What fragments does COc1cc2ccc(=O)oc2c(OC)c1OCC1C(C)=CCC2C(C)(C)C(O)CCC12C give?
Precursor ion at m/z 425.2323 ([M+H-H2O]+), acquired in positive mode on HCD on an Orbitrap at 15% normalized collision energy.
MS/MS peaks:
5-30%: [95.0854 [C7H11+],109.1011 [C8H13+],133.1013 [C10H13+],147.1168 [C11H15+],175.1486 [C13H19+],209.0447 [C10H9O5+]]
above 30% of base peak: [203.1797 [C15H23+],223.0605 [C11H11O5+]]
